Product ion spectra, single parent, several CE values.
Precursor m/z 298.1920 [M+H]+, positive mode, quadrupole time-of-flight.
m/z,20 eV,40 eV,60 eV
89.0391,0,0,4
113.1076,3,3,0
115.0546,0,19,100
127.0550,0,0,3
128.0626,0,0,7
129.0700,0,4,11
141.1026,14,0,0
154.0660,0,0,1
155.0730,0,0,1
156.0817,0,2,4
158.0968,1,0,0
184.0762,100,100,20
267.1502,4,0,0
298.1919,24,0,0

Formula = C18H23N3O
Smiles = CNC1CCCN(C(=O)c2ccc(-c3ccccc3)n2C)C1
